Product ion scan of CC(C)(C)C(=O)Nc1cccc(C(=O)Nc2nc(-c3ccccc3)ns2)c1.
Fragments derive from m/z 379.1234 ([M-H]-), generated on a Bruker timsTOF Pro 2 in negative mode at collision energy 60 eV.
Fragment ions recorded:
High [30-100%]:
159.044, 244.110
Mid [5-30%]:
176.108, 228.078
Low [0-5%]:
132.034, 174.093, 185.073, 186.080, 201.103, 213.054
